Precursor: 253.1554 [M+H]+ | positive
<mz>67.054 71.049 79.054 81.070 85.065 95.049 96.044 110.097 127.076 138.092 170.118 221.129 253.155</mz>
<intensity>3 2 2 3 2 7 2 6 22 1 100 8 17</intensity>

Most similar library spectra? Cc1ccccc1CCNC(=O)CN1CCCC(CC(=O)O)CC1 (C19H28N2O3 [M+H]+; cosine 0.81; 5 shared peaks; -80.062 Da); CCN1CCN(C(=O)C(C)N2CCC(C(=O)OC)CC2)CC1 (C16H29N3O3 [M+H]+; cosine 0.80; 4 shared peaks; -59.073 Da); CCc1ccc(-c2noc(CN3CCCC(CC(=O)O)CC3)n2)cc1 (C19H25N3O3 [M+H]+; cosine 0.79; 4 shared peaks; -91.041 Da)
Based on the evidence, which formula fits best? C13H20N2O3
Major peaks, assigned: 221.129 C12H17N2O2+, 170.118 C9H16NO2+, 127.076 C7H11O2+, 110.097 C7H12N+, 95.049 C6H7O+
Neutral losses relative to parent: CH4O (methanol) to 221.129
Notes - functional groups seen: ester; methoxy; tertiary amine; piperidine
Annotation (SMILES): COC(=O)C1CCN(Cc2ncc(C)o2)CC1C
Instrument: Bruker timsTOF Pro 2
CE: stepped 20/40/60 eV
CCS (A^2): 156.0
